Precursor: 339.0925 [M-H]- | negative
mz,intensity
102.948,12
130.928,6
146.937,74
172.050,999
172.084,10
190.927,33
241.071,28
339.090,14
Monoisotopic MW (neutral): 340.0994
Possible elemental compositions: C11H21ClF4N2OS (-0.4 ppm), C17H16N4O2S (+1.1 ppm), C8H16F4N4O6 (-2.4 ppm), C22H13FN2O (-4.2 ppm), C16H21ClN2O2S (-4.3 ppm); 44 CHNOPSFCl formulas within 5 ppm
What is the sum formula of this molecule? C17H16N4O2S
Parent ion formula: C17H15N4O2S-
Which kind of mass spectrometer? Orbitrap ID-X
Which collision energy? 20% (normalized)
